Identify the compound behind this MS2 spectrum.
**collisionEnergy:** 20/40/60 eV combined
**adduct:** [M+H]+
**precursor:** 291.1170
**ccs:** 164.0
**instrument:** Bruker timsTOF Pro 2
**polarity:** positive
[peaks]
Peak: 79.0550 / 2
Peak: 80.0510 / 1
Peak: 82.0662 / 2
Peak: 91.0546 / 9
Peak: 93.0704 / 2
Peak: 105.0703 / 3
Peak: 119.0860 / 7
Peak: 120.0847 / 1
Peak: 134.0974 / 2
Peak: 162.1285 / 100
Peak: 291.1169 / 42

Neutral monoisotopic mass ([M+H]+): 291.1170 - 1.0073 = 290.1097 Da
Taking C15H18N2O2S from the 38 candidates at 10 ppm (+2.8 ppm error, RDBE 8).
Proposed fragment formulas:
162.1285 C11H16N+, loss of C4H3NO2S
119.0860 C9H11+, loss of C6H8N2O2S
105.0703 C8H9+, loss of C7H10N2O2S
91.0546 C7H7+, loss of C8H12N2O2S
Each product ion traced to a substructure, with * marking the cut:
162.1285 *CN1CC2C3C=CC(CC3)C2C1
105.0703 *C1C2C=CC(CC2)C1*
The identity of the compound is O=C(O)c1csc(CN2CC3C4C=CC(CC4)C3C2)n1, formula C15H18N2O2S.
